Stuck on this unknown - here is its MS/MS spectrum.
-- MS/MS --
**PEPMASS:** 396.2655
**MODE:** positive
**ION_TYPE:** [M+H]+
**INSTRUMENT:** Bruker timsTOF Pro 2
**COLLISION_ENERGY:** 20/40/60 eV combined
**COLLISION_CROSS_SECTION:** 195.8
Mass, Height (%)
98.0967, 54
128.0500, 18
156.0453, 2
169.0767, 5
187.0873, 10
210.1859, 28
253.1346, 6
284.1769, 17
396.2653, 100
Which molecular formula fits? C24H33N3O2. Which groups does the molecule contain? amide; benzene ring; pyridine. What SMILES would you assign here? CCC(CC)CC(=O)N1CCCC(N(C)C(=O)c2nccc3ccccc23)CC1. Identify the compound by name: N-[1-(3-ethylpentanoyl)azepan-4-yl]-N-methylisoquinoline-1-carboxamide.
